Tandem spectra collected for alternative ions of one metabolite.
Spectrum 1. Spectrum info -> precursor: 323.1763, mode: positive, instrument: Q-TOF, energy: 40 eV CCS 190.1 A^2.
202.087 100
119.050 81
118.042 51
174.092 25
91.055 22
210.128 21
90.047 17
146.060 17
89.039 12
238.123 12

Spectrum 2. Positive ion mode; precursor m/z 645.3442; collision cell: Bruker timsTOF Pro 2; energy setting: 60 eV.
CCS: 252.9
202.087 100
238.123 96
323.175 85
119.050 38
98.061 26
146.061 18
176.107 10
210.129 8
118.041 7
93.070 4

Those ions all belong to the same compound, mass 322.1690 from 323.1763 as [M+H]+; 322.1685 from 645.3442 as [2M+H]+.
MolecularFormula: C20H22N2O2
Top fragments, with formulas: from the [2M+H]+ precursor, 323.175 C20H23N2O2+; 238.123 C16H16NO+; 202.087 C12H12NO2+; 119.050 C8H7O+; 98.061 C5H8NO+
Enter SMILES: CCc1cccc(NC(=O)c2ccc(CN3CCCC3=O)cc2)c1
What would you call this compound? N-(3-ethylphenyl)-4-[(2-oxopyrrolidin-1-yl)methyl]benzamide
